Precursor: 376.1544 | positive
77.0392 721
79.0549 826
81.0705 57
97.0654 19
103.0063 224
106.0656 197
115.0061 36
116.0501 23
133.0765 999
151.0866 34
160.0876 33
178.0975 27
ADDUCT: [M+H]+
NEUTRAL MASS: 375.1462
FORMULA: C18H22ClN5O2
FRAGMENTS: 151.0866 C8H11N2O+; 133.0765 C8H9N2+; 115.0061 C4H4ClN2+; 106.0656 C7H8N+; 103.0063 C3H4ClN2+; 81.0705 C6H9+; 79.0549 C6H7+; 77.0392 C6H5+
SMILES: C1CCCc2ncc(C(=O)NC3CC(Cn4cc(Cl)cn4)CC3O)nc21
INSTRUMENT: Bruker timsTOF Pro 2
COLLISION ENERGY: 60 eV
CCS: 195.4
